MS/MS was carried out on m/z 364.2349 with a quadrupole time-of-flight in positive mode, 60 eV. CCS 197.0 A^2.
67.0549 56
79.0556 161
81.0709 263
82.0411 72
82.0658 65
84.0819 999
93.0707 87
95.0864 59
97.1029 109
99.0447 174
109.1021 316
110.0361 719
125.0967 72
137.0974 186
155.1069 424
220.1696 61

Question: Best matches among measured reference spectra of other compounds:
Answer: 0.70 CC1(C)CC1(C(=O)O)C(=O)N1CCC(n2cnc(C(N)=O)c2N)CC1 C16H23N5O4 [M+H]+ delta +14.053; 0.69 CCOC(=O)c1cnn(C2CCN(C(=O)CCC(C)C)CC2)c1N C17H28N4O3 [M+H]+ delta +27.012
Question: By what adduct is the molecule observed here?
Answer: [M+H]+
Question: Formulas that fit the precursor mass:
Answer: C18H29N5O3 (+1.6 ppm), C16H34N3O4P (-2.9 ppm), C12H30N9O2P (+4.4 ppm), C18H29F4N3 (-5.9 ppm), C15H33N5O3S (-7.7 ppm); 19 CHNOPSFCl formulas within 10 ppm
Question: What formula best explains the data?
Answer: C18H29N5O3
Question: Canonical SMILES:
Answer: CCCC1CC(C(=O)N2CCC(n3cnc(C(N)=O)c3N)CC2)CCO1
